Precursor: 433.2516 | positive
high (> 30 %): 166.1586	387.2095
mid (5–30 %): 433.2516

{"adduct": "[M+H]+", "candidate_formulas": "C16H32N8O6 (-0.4 ppm), C21H40ClF3OS (+0.6 ppm), C24H36N2O3S (-0.8 ppm), C25H37O4P (+3.2 ppm), C15H35F2N6O4P (+4.1 ppm); 47 CHNOPSFCl formulas within 5 ppm", "formula": "C24H36N2O3S", "precursor_ion": "C24H37N2O3S+", "neutral_losses": "C2H6O (ethanol) to 387.2095", "smiles": "CCOC(=O)c1c(NC(=O)CN2CC3(C)CC2CC(C)(C)C3)sc2c1CCC(C)C2", "instrument": "Orbitrap ID-X", "collision_energy": "NCE 30"}
